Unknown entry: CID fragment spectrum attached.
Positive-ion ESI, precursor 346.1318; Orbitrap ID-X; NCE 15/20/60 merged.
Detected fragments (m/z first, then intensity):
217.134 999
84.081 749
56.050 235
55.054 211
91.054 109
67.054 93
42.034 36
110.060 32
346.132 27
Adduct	[M+H]+
Formula	C18H20ClN3O2
Smiles	O=C(NCc1ccccc1)N1CCC(Oc2ncccc2Cl)CC1
